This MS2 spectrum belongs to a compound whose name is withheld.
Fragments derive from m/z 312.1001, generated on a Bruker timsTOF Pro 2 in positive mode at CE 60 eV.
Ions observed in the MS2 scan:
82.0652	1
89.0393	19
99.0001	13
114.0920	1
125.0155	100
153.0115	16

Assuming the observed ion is [M+H]+, M is 312.1001 - 1.0073 = 311.0928 Da.
formula_candidates=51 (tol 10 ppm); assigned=C15H18ClNO4; error=+1.2 ppm; rdbe=7
The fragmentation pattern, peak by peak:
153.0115 C8H6ClO+, loss of C7H13NO3
125.0155 C7H6Cl+, loss of C8H13NO4; chlorobenzyl
89.0393 C7H5+, loss of C8H14ClNO4
Compound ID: 1-(5-chloro-2-methylbenzoyl)-2-(methoxymethyl)pyrrolidine-2-carboxylic acid; molecular formula C15H18ClNO4; SMILES COCC1(C(=O)O)CCCN1C(=O)c1cc(Cl)ccc1C
